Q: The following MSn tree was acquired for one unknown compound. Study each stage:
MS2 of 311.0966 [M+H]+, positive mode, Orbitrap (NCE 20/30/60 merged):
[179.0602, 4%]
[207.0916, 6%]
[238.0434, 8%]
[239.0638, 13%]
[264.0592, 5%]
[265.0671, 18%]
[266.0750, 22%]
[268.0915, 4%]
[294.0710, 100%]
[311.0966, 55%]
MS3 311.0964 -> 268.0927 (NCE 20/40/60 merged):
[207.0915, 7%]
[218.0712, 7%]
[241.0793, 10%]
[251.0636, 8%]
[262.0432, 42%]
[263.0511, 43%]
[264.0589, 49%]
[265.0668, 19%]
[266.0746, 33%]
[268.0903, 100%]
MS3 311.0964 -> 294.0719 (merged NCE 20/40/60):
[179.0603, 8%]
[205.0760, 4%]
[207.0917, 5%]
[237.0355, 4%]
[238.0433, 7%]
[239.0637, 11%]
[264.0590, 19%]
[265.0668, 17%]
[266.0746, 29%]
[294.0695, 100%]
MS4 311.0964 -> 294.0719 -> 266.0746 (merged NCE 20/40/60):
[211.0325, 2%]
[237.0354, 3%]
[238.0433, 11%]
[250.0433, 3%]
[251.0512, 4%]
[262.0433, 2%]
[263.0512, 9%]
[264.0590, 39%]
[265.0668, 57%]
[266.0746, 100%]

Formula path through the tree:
C16H15N4OS+ -(H3N)-> C16H12N3OS+ -(CO)-> C15H12N3S+
Neutral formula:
C16H14N4OS
Give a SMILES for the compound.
NC(=O)c1sc2nc3c(c(-c4cccnc4)c2c1N)CCC3
